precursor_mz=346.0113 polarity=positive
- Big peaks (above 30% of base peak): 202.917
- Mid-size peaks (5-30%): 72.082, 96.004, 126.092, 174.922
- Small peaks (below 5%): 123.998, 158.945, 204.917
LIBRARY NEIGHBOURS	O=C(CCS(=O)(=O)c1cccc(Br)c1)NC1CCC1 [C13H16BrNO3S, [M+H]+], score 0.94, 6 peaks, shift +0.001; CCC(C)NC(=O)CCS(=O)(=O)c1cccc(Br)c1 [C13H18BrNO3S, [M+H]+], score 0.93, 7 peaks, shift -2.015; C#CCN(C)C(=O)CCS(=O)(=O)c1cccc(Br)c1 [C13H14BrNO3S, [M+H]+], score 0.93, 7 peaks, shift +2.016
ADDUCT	[M+H]+
FORMULA	C13H16BrNO3S
FRAGMENTS	202.917 C6H4BrOS+, 174.922 C5H4BrS+, 126.092 C7H12NO+, 96.004 C5H4S+, 72.082 C4H10N+
RDBE	6
SMILES	C=C(C)CNC(=O)CCS(=O)(=O)c1cccc(Br)c1
NAME	3-(3-bromobenzenesulfonyl)-N-(2-methylprop-2-en-1-yl)propanamide
INSTRUMENT	Bruker timsTOF Pro 2
COLLISION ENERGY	40 eV
CCS	173.5
